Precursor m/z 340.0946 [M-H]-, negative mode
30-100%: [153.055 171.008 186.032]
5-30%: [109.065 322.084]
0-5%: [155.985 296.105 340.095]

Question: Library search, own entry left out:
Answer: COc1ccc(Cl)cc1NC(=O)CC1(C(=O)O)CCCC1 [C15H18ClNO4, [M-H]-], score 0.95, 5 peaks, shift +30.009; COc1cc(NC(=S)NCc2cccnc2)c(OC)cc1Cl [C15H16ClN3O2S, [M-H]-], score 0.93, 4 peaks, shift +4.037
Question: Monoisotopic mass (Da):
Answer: 341.1030
Question: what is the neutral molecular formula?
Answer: C16H20ClNO5
Question: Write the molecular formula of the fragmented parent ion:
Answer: C16H19ClNO5-
Question: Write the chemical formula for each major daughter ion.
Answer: 322.084 C16H17ClNO4-, 186.032 C8H9ClNO2-, 153.055 C8H9O3-, 109.065 C7H9O-
Question: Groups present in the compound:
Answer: carboxylic acid, amide, methoxy, benzene ring, aryl chloride
Question: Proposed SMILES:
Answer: COc1cc(NC(=O)C2CCCCC2C(=O)O)c(OC)cc1Cl
Question: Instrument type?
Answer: Orbitrap ID-X
Question: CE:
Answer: NCE 30
